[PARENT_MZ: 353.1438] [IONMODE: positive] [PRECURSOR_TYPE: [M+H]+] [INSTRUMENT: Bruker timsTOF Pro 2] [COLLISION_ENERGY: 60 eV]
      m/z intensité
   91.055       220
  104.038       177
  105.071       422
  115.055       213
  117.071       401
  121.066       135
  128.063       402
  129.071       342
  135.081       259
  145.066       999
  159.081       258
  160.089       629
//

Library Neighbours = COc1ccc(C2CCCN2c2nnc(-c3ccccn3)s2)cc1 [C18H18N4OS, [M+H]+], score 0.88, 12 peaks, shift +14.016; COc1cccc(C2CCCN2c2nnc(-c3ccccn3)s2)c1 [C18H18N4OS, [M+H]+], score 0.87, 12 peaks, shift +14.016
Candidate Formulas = C14H23F2N2O4P (+0.5 ppm), C19H20N4OS (+2.1 ppm), C16H18F6N2 (-2.5 ppm); 77 CHNOPSFCl formulas within 10 ppm
Formula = C19H20N4OS
Smiles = COc1ccc(C2CCCN2c2nnc(-c3ccccn3)s2)cc1C
